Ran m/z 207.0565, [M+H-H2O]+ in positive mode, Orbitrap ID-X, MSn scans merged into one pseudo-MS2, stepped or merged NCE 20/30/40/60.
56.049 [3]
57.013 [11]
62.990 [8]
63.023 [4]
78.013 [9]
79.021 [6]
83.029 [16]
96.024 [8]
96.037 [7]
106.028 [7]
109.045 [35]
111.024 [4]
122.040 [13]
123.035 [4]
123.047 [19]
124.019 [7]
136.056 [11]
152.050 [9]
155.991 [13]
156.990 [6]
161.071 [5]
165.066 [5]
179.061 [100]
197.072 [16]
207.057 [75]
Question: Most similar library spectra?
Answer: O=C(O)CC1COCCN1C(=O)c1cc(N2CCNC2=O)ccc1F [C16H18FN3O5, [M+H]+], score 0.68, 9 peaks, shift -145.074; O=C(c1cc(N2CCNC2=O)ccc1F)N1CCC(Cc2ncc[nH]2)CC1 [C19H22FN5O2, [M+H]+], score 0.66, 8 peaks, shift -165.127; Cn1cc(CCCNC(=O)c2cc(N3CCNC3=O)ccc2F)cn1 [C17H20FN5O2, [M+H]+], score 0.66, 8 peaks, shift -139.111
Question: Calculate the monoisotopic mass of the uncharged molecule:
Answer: 224.0597
Question: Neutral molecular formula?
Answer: C10H9FN2O3
Question: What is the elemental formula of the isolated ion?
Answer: C10H8FN2O2+
Question: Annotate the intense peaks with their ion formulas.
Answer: 179.061 C9H8FN2O+; 123.047 C7H6FN+; 109.045 C7H6F+
Question: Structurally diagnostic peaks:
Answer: 109.045 = fluorobenzyl
Question: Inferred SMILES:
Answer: O=C(O)c1cc(N2CCNC2=O)ccc1F
Question: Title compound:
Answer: 2-fluoro-5-(2-oxoimidazolidin-1-yl)benzoic acid
